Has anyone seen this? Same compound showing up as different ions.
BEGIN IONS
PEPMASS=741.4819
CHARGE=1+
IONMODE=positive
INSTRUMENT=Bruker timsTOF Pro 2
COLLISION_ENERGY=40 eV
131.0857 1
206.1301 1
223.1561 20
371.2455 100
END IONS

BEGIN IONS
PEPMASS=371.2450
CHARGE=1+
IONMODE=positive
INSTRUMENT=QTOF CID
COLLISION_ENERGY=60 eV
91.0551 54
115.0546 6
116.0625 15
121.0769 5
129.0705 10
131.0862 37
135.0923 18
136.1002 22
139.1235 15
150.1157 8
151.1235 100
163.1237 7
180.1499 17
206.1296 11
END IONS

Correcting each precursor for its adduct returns 370.2373 from 741.4819 as [2M+H]+, 370.2377 from 371.2450 as [M+H]+.
formula: C21H30N4O2
fragments: from the [2M+H]+ precursor, 371.2455 C21H31N4O2+; 223.1561 C11H19N4O+
smiles: CC(C)c1nc2c(n1C)CCN(C(=O)NC(CCCO)c1ccccc1)C2
